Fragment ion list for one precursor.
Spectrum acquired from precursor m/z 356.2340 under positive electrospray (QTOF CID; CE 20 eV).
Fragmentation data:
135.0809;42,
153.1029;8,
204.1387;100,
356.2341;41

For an [M+H]+ ion, the uncharged species has mass 356.2340 - 1.0073 = 355.2267 Da.
Within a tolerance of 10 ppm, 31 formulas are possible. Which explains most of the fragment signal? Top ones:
C14H29N9S +0.2 ppm, 100%
C21H29N3O2 +2.1 ppm, 100%
C16H30ClN7 +4.5 ppm, 100%
C16H27F2N7 -8.1 ppm, 100%
C17H25N9 +9.7 ppm, 100%
Candidates C21H29N3O2 and C17H25N9 explain the spectrum equally; C21H29N3O2 is correct (+2.1 ppm, RDBE 9).
Identify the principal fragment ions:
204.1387 C13H18NO+, loss of C8H12N2O
153.1029 C8H13N2O+, loss of C13H17NO
135.0809 C9H11O+, loss of C12H19N3O
The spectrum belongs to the C21H29N3O2 compound COCc1ccc(CN2CCC(Oc3ccnc(CN(C)C)c3)C2)cc1.
